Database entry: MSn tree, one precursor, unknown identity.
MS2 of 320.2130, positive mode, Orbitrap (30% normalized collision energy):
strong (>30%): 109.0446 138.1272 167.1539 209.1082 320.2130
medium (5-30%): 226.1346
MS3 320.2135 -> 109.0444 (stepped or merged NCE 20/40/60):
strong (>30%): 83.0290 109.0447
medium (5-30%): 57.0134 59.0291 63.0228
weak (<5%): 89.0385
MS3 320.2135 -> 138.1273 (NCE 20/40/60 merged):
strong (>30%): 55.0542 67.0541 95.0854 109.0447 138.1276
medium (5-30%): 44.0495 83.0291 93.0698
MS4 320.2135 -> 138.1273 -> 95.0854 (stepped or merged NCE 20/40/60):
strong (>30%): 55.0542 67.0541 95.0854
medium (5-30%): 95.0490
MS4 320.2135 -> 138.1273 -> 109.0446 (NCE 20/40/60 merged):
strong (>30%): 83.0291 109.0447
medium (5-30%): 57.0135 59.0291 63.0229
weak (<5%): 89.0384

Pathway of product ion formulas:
C18H27FN3O+ -(C11H21N3O)-> C7H6F+
C18H27FN3O+ -(C9H11FN2O)-> C9H16N+ -(C2H5N)-> C7H11+
Q: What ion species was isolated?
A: [M+H]+
Q: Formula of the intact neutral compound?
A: C18H26FN3O
Q: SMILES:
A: O=C(CN1CCNCC12CCCCC2)NCc1ccc(F)cc1
Q: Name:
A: 2-{1,4-diazaspiro[5.5]undecan-1-yl}-N-[(4-fluorophenyl)methyl]acetamide
